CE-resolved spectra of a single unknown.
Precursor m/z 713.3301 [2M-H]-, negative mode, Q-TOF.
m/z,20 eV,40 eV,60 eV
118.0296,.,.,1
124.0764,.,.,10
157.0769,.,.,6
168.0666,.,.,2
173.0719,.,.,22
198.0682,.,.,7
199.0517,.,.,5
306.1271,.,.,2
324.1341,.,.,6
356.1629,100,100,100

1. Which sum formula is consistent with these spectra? C19H23N3O4
2. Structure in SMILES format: COc1ccccc1-c1nn(C)cc1C(=O)NC1CCC(C(=O)O)CC1
